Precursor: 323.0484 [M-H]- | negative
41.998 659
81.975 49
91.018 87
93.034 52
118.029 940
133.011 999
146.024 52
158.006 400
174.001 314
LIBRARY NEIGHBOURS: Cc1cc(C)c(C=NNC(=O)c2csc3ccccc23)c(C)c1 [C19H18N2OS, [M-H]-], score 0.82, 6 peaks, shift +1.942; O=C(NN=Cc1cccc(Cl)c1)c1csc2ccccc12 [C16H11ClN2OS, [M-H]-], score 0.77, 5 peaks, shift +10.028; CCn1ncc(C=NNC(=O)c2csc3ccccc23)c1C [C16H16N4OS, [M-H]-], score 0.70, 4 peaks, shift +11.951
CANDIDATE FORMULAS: C10H14F5O4P (+2.1 ppm), C9H13F5N2O3S (-3.2 ppm), C17H12N2O3S (-3.7 ppm), C11H11F3N2O6 (-3.8 ppm), C13H8N8OS (+4.6 ppm); 48 CHNOPSFCl formulas within 5 ppm
FORMULA: C17H12N2O3S
PRECURSOR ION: C17H11N2O3S-
DIAGNOSTIC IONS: 41.998 = cyanate
GROUPS: amide, benzene ring, thiophene
SMILES: O=C(NN=Cc1ccc2c(c1)OCO2)c1csc2ccccc12
INSTRUMENT: Orbitrap ID-X
COLLISION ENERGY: NCE 60
